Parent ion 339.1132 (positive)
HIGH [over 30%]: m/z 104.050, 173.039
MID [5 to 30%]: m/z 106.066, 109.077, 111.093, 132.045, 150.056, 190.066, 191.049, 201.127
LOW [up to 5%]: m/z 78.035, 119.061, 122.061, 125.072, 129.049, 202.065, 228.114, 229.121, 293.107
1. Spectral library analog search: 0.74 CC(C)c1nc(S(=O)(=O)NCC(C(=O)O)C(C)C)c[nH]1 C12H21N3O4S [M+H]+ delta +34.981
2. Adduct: [M+H]+
3. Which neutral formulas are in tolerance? C14H18N4O4S (+3.1 ppm), C11H22ClF3N2O2S (+4.9 ppm), C18H10N8 (+9.1 ppm); 82 CHNOPSFCl formulas within 10 ppm
4. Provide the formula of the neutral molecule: C14H18N4O4S
5. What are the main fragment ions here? 150.056 C8H8NO2+; 132.045 C8H6NO+; 109.077 C6H9N2+; 106.066 C7H8N+; 104.050 C7H6N+
6. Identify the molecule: 6-[2-(1-ethyl-2-methyl-1H-imidazole-4-sulfonamido)ethyl]pyridine-2-carboxylic acid
7. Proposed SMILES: CCn1cc(S(=O)(=O)NCCc2cccc(C(=O)O)n2)nc1C
8. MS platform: Bruker timsTOF Pro 2
9. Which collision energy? 40 eV
